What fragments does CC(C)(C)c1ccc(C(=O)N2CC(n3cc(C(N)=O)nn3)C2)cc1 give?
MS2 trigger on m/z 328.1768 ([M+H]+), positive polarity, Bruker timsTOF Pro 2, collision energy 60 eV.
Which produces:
<pre>
[77.0393:11] [C6H5+]
[91.0551:48]
[93.0707:6]
[103.0548:11]
[105.0703:63]
[115.0550:11] [C9H7+]
[117.0705:27] [C9H9+]
[118.0781:100] [C9H10+]
[131.0860:9] [C10H11+]
[133.1017:17] [C10H13+]
[146.0733:68]
[161.0971:100] [C11H13O+]
</pre>
CCS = 190.4
